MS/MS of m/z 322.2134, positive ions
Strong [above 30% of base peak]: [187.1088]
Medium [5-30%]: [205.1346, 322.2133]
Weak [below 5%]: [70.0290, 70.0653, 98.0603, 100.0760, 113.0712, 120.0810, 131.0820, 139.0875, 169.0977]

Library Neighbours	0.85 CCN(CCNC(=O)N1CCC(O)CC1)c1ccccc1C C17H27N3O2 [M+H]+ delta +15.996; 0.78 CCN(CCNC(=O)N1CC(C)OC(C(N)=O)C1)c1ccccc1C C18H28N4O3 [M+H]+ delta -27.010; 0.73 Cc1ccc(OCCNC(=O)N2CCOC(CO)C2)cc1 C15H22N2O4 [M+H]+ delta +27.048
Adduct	[M+H]+
Candidate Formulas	C17H27N3O3 (+2.7 ppm), C16H32ClNO3 (-3.0 ppm), C17H27F4N (-5.7 ppm); 15 CHNOPSFCl formulas within 10 ppm
Formula	C17H27N3O3
Groups	alcohol; aniline nitrogen; urea; benzene ring; morpholine
Smiles	CCN(CCNC(=O)N1CCOCC1CO)c1ccccc1C
Instrument	Bruker timsTOF Pro 2
Collision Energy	stepped 20/40/60 eV
Ccs	175.9
